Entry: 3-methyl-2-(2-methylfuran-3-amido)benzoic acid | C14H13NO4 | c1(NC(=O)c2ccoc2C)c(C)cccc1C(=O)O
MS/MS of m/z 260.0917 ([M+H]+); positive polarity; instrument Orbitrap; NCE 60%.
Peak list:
+, below 5%: 95.049 [C6H7O+]
++, 5-30%: 106.065 [C7H8N+] 79.054 [C6H7+] 134.060 [C8H8NO+] 43.018 53.038 [C4H5+]
+++, above 30% of base peak: 109.028 [C6H5O2+]
